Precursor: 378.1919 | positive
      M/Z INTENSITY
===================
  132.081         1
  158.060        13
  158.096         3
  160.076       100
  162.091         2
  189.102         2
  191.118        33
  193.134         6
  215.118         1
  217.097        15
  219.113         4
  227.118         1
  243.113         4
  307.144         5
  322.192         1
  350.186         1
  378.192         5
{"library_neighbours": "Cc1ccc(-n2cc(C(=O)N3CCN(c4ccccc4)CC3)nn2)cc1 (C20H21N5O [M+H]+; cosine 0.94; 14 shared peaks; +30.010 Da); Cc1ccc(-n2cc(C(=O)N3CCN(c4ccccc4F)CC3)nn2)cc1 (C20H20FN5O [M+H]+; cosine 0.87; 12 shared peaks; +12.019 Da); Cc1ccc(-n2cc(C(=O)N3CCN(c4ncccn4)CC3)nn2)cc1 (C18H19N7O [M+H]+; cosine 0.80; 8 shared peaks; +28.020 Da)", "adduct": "[M+H]+", "neutral_mass": "377.1852", "formula": "C21H23N5O2", "fragments": "219.113 C12H15N2O2+, 217.097 C12H13N2O2+, 193.134 C11H17N2O+, 191.118 C11H15N2O+, 160.076 C10H10NO+, 158.060 C10H8NO+", "smiles": "O=C(c1cn(-c2ccc(C)cc2)nn1)N1CCN(c2cccc(OC)c2)CC1", "instrument": "Orbitrap ID-X", "collision_energy": "NCE 20"}
